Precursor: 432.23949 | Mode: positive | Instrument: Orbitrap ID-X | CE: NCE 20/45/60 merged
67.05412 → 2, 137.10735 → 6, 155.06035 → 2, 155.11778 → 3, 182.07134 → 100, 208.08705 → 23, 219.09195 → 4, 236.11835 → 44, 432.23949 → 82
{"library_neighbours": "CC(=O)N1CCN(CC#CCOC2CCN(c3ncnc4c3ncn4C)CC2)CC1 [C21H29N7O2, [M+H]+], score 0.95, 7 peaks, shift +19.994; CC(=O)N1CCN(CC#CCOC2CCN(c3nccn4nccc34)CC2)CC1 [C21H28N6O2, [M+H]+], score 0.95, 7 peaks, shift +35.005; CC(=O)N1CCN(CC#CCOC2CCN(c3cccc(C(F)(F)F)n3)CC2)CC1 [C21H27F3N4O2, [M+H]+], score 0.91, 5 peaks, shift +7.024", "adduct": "[M+H]+", "formula": "C25H29N5O2", "smiles": "CC(=O)N1CCN(CC#CCOC2CCN(c3nc4ccccc4cc3C#N)CC2)CC1"}
